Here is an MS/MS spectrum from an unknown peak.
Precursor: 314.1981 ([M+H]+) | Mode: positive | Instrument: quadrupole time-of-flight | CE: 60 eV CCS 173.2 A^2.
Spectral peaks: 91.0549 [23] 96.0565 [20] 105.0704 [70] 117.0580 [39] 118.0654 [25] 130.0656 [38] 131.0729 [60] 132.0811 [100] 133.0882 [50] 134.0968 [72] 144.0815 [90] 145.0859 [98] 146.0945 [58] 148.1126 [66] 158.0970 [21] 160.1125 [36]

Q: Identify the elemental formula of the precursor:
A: C17H24N5O+
Q: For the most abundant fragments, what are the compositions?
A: 148.1126 C10H14N+; 144.0815 C10H10N+; 134.0968 C9H12N+; 132.0811 C9H10N+; 105.0704 C8H9+
Q: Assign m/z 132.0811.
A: C9H10N+
Q: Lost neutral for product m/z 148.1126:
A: C7H10N4O
Q: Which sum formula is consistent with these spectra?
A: C17H23N5O
Q: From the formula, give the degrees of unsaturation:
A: 9
Q: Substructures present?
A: amide, aniline nitrogen, benzene ring, piperazine
Q: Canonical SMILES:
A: CC(C(=O)N1CCN(c2cc(C)ccc2C)CC1)n1cncn1
